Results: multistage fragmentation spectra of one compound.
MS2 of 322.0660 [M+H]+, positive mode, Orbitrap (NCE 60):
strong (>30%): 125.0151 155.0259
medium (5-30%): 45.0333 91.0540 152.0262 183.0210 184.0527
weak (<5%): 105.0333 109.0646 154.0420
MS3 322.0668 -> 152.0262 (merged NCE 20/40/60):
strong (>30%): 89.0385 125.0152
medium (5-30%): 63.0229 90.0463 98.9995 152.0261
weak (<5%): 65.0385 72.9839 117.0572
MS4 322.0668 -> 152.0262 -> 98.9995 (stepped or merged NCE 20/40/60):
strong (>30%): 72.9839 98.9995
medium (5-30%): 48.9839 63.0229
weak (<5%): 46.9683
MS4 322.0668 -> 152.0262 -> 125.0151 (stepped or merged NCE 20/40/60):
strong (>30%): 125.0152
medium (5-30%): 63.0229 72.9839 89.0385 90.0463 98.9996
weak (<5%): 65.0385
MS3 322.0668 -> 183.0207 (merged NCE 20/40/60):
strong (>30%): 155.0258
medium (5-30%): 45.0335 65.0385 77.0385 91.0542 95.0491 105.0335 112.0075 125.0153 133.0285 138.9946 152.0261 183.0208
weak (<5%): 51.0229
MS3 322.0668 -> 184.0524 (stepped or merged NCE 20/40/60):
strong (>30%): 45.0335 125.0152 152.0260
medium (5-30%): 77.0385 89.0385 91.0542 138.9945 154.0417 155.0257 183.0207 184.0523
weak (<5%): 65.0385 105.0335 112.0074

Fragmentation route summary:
C16H17ClNO2S+ -(C8H10O2S)-> C8H7ClN+ -(C3H3N)-> C5H4Cl+
C16H17ClNO2S+ -(C8H10O2S)-> C8H7ClN+ -(CHN)-> C7H6Cl+
C16H17ClNO2S+ -(C7H9NS)-> C9H8ClO2+
C16H17ClNO2S+ -(C7H6OS)-> C9H11ClNO+
{"formula": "C16H16ClNO2S", "smiles": "COC(=O)C(c1ccccc1Cl)N1CCc2ccsc2C1"}
